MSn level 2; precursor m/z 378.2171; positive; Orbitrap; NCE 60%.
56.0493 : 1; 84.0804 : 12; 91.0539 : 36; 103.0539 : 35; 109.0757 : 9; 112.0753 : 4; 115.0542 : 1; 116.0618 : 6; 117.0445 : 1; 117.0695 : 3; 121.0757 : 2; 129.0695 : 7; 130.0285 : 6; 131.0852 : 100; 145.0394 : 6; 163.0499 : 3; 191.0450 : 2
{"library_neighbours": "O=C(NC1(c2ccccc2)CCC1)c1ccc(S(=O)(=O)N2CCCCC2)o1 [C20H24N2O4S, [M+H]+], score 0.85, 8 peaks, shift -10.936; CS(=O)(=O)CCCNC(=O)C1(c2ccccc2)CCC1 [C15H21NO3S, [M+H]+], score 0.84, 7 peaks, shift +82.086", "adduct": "[M+H]+", "neutral_mass": "377.2103", "formula": "C23H27N3O2", "precursor_ion": "C23H28N3O2+", "smiles": "C1(C(=O)Nc2ccc(C)cn2)CCCN(C(=O)C2(c3ccccc3)CCC2)C1"}
